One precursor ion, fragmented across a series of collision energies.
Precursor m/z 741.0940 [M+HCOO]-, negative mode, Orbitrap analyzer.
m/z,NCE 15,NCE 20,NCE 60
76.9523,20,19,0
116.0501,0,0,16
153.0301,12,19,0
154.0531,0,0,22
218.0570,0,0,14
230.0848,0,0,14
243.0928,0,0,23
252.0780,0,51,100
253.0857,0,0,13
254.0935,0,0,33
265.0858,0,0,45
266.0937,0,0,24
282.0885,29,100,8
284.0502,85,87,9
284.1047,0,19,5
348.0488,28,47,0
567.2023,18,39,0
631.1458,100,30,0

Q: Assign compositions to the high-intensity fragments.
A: 631.1458 C30H27N6O6S2-, 567.2023 C30H27N6O6-, 282.0885 C15H12N3O3-, 266.0937 C15H12N3O2-, 254.0935 C14H12N3O2-, 243.0928 C17H11N2-, 153.0301 C6H5N2O3-, 116.0501 C8H6N-
Q: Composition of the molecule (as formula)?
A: C30H28N6O6S4
Q: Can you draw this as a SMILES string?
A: N12C(=O)C3(CO)SSC1(CC1(C45CC67SSC(CO)(C(=O)N6C4Nc4ccccc45)N(C)C7=O)c4ccccc4NC21)C(=O)N3C
Q: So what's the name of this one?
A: Chaetocin
Q: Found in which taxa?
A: Chaetomium virescens, Chaetomium minutum
